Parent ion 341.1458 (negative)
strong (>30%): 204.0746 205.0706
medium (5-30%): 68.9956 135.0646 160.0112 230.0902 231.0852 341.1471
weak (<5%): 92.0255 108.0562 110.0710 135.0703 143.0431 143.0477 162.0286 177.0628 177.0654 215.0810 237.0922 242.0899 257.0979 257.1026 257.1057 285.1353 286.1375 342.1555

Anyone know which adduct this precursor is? [M-H]-. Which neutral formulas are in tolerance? C13H17F3N8 (+0.7 ppm), C15H20F2N4O3 (+8.0 ppm), C17H26O5S (+8.7 ppm); 55 CHNOPSFCl formulas within 10 ppm. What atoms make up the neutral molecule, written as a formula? C13H17F3N8. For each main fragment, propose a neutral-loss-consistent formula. 257.1026 C11H12F3N4-; 231.0852 C9H10F3N4-; 230.0902 C10H11F3N3-; 205.0706 C7H8F3N4-; 204.0746 C8H9F3N3-; 160.0112 C5HF3N3-; 68.9956 CF3-. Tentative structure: CN(C)c1cc(C(F)(F)F)nc(N2CCCC(c3nnn[nH]3)C2)n1. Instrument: Bruker timsTOF Pro 2. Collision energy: 40 eV. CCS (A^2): 180.7.
